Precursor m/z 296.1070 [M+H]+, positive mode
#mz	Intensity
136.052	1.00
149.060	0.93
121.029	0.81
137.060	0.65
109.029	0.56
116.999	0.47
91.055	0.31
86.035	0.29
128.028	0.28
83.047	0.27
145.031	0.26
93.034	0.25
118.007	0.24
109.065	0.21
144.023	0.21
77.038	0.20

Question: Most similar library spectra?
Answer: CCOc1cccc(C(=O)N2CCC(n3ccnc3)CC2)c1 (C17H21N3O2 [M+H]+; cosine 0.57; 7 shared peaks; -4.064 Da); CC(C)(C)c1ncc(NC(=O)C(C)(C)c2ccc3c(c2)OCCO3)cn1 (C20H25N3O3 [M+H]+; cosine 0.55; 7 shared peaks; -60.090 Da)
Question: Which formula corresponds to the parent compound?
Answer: C13H17N3O3S
Question: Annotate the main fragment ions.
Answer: 149.060 C9H9O2+, 137.060 C8H9O2+, 121.029 C7H5O2+, 109.029 C6H5O2+, 91.055 C7H7+
Question: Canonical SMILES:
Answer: c1cccc(OCCn2cnnc2S(C)=O)c1OCC
Question: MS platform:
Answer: Bruker timsTOF Pro 2
Question: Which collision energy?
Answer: 40 eV
Question: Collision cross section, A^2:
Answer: 159.0
